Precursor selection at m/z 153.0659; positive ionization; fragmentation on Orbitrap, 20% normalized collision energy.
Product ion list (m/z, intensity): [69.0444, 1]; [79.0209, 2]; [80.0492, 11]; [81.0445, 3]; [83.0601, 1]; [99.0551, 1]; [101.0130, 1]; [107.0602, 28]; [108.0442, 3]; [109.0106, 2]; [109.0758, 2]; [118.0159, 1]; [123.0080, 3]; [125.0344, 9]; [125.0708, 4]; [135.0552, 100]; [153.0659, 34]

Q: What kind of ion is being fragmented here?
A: [M+H]+
Q: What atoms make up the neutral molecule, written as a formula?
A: C7H8N2O2
Q: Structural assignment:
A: O=C(O)c1cn[nH]c1C1CC1
